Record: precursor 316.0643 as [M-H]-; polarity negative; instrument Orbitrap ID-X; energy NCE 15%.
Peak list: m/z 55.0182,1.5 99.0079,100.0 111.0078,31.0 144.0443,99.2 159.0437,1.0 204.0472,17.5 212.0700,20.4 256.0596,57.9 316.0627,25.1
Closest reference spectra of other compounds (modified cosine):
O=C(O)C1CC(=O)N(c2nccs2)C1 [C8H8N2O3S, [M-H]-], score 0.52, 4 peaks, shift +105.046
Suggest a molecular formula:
C16H15NO4S
Structure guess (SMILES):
O=C(O)CC1CC(C(=O)c2ccccc2)=C2SCCN2C1=O
Identified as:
(8-benzoyl-5-oxo-2,3,6,7-tetrahydro-5H-[1,3]thiazolo[3,2-a]pyridin-6-yl)acetic acid
